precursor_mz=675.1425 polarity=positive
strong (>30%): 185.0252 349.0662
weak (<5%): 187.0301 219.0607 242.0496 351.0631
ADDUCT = [2M+Na]+
FORMULA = C14H18N2O3S2
FRAGMENTS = 187.0301 C8H8N2NaS+, 185.0252 C6H10NaO3S+
GROUPS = amide, sulfone, benzene ring, thiazole
SMILES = CCCS(=O)(=O)C(C)C(=O)N(C)c1nc2ccccc2s1
INSTRUMENT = Bruker timsTOF Pro 2
COLLISION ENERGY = 40 eV
CCS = 259.8
